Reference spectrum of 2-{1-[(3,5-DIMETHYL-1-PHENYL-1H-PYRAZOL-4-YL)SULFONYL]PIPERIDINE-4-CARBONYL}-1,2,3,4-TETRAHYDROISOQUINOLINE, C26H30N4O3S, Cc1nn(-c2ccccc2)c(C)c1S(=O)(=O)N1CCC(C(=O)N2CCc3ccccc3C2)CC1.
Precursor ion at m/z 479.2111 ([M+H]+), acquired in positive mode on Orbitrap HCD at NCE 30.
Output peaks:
82.0650 (9), 132.0807 (2), 134.0963 (17), 227.1542 (2), 235.0536 (42), 243.1490 (5), 279.1162 (7), 307.1110 (100), 318.1269 (21), 346.1214 (11), 479.2071 (5)
